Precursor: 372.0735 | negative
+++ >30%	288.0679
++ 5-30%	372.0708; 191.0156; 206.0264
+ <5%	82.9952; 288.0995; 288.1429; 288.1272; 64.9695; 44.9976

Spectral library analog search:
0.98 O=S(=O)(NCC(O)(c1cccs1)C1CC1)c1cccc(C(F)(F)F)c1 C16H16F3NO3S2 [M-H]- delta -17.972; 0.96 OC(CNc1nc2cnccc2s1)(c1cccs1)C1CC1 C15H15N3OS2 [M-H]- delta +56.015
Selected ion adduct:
[M-H]-
Top-ranked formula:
C19H19NO3S2
SMILES:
C1CC1C(O)(CNS(=O)(=O)c1cccc2ccccc12)c1cccs1
Instrument:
Orbitrap ID-X
Which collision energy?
NCE 20
